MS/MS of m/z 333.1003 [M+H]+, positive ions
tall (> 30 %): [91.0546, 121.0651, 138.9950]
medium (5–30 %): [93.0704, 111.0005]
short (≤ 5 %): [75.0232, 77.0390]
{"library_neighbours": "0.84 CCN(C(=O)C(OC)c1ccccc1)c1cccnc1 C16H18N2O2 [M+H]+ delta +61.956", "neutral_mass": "332.0928", "formula": "C17H17ClN2O3", "fragments": "138.9950 C7H4ClO+; 121.0651 C8H9O+; 91.0546 C7H7+", "smiles": "COc1ccccc1CNC(=O)CNC(=O)c1ccccc1Cl", "instrument": "Bruker timsTOF Pro 2", "collision_energy": "40 eV", "ccs": "245.9"}
